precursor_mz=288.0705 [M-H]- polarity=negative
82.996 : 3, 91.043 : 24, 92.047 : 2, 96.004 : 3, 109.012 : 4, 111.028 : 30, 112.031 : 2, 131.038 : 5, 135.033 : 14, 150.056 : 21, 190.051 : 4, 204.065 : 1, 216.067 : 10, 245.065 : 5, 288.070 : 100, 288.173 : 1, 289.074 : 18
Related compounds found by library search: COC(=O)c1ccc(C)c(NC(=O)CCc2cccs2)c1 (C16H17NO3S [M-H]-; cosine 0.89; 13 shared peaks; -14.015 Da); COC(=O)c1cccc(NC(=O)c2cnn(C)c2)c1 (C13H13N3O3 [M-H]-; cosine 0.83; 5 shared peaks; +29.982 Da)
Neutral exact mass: 289.0773
Top-ranked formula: C15H15NO3S
Which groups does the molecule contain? ester, amide, methoxy, benzene ring, thiophene
Annotated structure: COC(=O)c1cccc(NC(=O)CCc2cccs2)c1
Instrument: Bruker timsTOF Pro 2
Which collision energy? stepped 20/40/60 eV
Collision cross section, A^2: 173.2
